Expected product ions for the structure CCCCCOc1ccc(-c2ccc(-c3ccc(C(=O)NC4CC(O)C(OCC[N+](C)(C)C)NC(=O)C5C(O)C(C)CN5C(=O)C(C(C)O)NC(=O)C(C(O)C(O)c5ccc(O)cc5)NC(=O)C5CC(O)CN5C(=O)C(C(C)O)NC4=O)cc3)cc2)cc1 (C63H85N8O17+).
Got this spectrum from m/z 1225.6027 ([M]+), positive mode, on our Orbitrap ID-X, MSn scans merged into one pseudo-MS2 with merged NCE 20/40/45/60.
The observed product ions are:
peak_mz <- c(44.0496, 45.0336, 58.0652, 60.0808, 86.0599, 104.1070, 343.1700)
i <- c(0.10, 0.16, 0.17, 0.33, 0.05, 1.00, 0.07)
ann <- c(NA, "C2H5O+", "C3H8N+", "C3H10N+", NA, "C5H14NO+", "C24H23O2+")
